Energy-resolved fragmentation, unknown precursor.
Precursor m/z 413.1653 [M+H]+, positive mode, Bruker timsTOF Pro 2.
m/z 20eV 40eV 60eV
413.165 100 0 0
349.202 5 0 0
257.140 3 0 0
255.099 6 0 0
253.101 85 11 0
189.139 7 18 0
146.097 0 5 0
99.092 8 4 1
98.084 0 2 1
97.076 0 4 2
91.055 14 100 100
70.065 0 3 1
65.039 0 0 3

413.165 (C21H25N4O3S+) dominates at low energy and 91.055 (C7H7+) at high energy.
Q: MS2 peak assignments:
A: 189.139 C12H17N2+, 91.055 C7H7+
Q: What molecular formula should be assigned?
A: C21H24N4O3S
Q: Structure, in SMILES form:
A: C1CN(CCC(=O)Nc2ccc(C#N)cc2)CCN1S(=O)(=O)Cc1ccccc1
Q: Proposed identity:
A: N-(4-cyanophenyl)-3-(4-phenylmethanesulfonylpiperazin-1-yl)propanamide
